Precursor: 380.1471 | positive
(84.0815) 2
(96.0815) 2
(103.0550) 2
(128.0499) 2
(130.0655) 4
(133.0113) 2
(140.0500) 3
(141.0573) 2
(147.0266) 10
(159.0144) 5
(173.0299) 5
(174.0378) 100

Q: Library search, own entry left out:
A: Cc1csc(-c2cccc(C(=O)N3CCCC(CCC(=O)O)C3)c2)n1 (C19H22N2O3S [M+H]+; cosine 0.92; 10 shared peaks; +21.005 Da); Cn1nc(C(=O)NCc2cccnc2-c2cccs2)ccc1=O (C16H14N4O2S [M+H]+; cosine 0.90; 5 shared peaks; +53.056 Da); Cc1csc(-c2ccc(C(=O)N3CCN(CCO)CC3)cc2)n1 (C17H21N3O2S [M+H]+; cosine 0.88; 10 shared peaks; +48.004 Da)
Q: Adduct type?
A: [M+H]+
Q: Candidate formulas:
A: C17H21F4NO4 (-2.2 ppm), C18H25N3O2S2 (+2.6 ppm), C20H23F2NO2S (-5.1 ppm), C18H20ClF2N5 (+6.0 ppm); 101 CHNOPSFCl formulas within 10 ppm
Q: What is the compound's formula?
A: C18H25N3O2S2
Q: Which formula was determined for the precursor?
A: C18H26N3O2S2+
Q: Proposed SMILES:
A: c1(C)csc(-c2cccc(S(=O)(=O)N3CCC(CNCC)CC3)c2)n1
Q: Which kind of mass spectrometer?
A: Bruker timsTOF Pro 2
Q: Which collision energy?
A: 60 eV
Q: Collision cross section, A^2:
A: 187.5
